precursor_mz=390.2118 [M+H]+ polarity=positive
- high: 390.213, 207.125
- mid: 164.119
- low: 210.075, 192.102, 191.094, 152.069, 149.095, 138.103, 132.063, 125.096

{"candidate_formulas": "C16H33F2NO5S (-0.6 ppm), C18H31NO8 (-1.1 ppm), C17H26F3N5O2 (+1.7 ppm), C11H31N7O6S (-2.9 ppm), C12H27ClF3N9 (+3.9 ppm); 61 CHNOPSFCl formulas within 10 ppm", "formula": "C17H26F3N5O2", "smiles": "COC1(C(F)(F)F)CCN(C(=O)NC2CCc3nnc(C(C)C)n3C2)CC1", "instrument": "Bruker timsTOF Pro 2", "collision_energy": "stepped 20/40/60 eV", "ccs": "190.3"}
